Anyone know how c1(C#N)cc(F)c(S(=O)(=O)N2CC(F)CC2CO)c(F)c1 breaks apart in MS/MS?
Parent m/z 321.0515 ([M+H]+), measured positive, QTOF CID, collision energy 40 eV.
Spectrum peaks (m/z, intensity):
LOW ABUNDANCE (<5%): m/z 152.034
LESS ABUNDANT (5-30%): m/z 88.018,102.068,138.015 [C7H2F2N+],201.976
ABUNDANT (>30%): m/z 126.016,154.010,166.021
